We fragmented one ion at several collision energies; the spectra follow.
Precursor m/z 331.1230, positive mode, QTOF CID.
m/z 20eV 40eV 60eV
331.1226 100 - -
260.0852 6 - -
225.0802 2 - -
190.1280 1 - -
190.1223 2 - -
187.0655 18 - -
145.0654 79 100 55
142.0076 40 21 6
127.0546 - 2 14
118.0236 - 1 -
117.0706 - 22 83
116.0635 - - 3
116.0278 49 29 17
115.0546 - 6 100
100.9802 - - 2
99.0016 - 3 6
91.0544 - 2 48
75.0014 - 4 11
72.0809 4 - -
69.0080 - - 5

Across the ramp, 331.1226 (C16H19N4O2S+) is the base peak at the low end and 115.0546 (C9H7+) at the high end.
1. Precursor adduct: [M+H]+
2. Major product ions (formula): 187.0655 C6H11N4OS+, 145.0654 C10H9O+, 142.0076 C4H4N3OS+, 127.0546 C10H7+, 117.0706 C9H9+, 116.0278 C3H6N3S+, 115.0546 C9H7+, 91.0544 C7H7+
3. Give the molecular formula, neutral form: C16H18N4O2S
4. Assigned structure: CCN(C(=O)Nc1nnc(C)s1)C(C)c1cc2ccccc2o1
